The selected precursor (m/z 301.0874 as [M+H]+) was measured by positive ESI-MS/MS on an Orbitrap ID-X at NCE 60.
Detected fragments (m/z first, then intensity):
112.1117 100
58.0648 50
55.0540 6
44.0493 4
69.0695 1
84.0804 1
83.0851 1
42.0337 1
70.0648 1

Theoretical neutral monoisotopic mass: 300.0796
What's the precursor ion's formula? C14H19Cl2N2O+
Formula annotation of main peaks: 112.1117 C7H14N+; 58.0648 C3H8N+; 55.0540 C4H7+
Which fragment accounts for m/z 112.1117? C7H14N+
Neutral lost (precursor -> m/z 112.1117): C7H5Cl2NO
Which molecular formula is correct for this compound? C14H18Cl2N2O
Total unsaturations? 6
What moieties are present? amide; tertiary amine; benzene ring; aryl chloride
Resolved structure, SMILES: O=C(CN1CCCCCC1)Nc1cc(Cl)cc(Cl)c1
